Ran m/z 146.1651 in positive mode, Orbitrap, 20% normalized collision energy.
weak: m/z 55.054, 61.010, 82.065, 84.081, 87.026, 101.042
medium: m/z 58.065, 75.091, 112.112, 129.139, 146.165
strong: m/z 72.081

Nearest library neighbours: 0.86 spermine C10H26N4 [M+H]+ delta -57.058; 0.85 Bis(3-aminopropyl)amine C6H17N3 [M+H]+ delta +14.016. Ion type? [M+H]+. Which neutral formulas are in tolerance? C7H19N3 (-0.5 ppm). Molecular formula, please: C7H19N3. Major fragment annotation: 129.139 C7H17N2+, 112.112 C7H14N+, 72.081 C4H10N+. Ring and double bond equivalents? 0. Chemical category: Organonitrogen compounds / Amines. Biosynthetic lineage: Alkaloids; Ornithine alkaloids; Polyamines. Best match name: spermidine. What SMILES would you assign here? NCCCCNCCCN. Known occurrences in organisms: Vicia faba, Nicotiana tabacum, among others.
